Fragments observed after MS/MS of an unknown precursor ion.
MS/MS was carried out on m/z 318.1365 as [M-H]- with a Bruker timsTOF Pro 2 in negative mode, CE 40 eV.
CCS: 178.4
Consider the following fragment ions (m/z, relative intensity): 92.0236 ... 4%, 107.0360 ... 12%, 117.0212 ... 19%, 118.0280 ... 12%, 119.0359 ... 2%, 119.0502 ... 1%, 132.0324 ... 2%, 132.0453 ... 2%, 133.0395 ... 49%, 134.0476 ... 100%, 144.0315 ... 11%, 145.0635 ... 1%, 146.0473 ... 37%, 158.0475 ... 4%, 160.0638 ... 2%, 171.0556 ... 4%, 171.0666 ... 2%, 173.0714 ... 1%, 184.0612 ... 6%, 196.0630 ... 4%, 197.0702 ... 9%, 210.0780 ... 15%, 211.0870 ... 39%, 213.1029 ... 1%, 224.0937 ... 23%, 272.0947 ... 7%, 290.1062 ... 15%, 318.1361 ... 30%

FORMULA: C18H17N5O
GROUPS: aniline nitrogen; benzene ring; piperidine; imidazole; pyrimidine
SMILES: C1=CC2(CCCN(c3ncnc4nc[nH]c34)C2)Oc2ccccc21
